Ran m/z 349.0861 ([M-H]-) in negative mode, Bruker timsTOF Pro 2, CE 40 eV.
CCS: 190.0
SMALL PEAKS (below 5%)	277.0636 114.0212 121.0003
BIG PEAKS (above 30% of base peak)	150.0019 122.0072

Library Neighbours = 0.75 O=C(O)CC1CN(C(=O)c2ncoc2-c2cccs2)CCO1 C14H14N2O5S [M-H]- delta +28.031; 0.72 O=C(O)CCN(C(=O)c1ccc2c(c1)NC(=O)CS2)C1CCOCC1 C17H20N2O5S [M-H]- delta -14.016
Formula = C16H18N2O5S
Precursor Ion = C16H17N2O5S-
Name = 3-{N-[(oxolan-2-yl)methyl]-1-[5-(thiophen-2-yl)-1,3-oxazol-4-yl]formamido}propanoic acid
Smiles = O=C(O)CCN(CC1CCCO1)C(=O)c1ncoc1-c1cccs1
